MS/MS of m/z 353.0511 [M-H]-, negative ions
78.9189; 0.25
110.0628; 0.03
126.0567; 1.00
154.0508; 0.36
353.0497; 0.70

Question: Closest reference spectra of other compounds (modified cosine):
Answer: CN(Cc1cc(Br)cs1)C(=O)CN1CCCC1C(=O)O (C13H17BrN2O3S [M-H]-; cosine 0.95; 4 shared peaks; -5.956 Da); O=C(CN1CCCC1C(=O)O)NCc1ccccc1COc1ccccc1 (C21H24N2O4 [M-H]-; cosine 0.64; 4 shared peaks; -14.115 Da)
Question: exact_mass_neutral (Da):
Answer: 354.0579
Question: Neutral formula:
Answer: C15H19BrN2O3
Question: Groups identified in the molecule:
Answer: carboxylic acid, amide, tertiary amine, benzene ring, pyrrolidine, aryl bromide
Question: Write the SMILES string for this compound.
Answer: Brc1ccccc1CN(C)C(=O)CN1CCCC1C(=O)O
Question: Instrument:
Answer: Bruker timsTOF Pro 2
Question: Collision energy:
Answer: stepped 20/40/60 eV
Question: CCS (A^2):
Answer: 175.0
